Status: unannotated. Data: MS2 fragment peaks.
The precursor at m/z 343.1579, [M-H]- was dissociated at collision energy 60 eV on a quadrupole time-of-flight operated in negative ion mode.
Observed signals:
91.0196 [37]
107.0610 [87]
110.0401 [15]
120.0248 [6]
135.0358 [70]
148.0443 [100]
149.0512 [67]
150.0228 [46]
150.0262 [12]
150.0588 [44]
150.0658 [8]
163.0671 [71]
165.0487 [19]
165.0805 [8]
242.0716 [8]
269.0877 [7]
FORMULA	C18H21FN4O2
GROUPS	amide, aniline nitrogen, benzene ring, pyrazole, aryl fluoride
SMILES	CC1Cc2c(C(=O)N3CCN(C)c4cc(F)ccc43)n[nH]c2C(C)O1
